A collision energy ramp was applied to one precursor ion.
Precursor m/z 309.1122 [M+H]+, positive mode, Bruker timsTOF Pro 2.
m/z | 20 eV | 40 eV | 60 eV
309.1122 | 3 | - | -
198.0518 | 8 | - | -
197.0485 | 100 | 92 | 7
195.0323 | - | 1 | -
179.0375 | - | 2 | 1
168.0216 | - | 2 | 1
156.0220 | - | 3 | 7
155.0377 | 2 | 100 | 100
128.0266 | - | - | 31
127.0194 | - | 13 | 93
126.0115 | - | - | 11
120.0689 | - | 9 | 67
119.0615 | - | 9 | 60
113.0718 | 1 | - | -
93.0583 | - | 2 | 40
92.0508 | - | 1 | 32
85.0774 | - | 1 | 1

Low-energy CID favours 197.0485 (C9H10ClN2O+), whereas high-energy CID favours 155.0377 (C7H8ClN2+).
Question: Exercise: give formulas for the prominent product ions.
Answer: 197.0485 C9H10ClN2O+, 155.0377 C7H8ClN2+, 126.0115 C6H5ClN+, 120.0689 C7H8N2+, 92.0508 C6H6N+
Question: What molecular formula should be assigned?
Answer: C14H17ClN4O2
Question: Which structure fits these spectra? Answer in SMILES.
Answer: CCCc1noc(CNc2cc(NC(C)=O)ccc2Cl)n1
